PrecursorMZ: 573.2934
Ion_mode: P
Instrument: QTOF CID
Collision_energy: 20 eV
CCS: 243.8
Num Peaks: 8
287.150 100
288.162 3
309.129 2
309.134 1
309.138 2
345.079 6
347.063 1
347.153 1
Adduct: [2M+H]+
Formula: C15H18N4O2
Precursor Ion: C30H37N8O4+
Fragments: 287.150 C15H19N4O2+
